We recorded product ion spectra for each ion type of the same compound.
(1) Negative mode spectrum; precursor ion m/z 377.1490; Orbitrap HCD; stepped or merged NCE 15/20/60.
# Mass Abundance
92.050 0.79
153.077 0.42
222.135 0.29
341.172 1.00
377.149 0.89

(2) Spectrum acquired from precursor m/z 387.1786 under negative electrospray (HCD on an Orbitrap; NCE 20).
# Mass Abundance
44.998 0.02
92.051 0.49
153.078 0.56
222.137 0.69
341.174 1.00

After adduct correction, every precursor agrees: 342.1796 from 377.1490 as [M+Cl]-, 342.1804 from 387.1786 as [M+HCOO]-.
Q: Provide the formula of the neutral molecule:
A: C17H22N6O2
Q: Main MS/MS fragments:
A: from the [M+HCOO]- precursor, 341.174 C17H21N6O2-; 222.137 C10H16N5O-; 92.051 C6H6N-
Q: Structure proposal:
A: CN(C)c1nc(N2CCOCC2)ncc1NC(=O)Nc1ccccc1
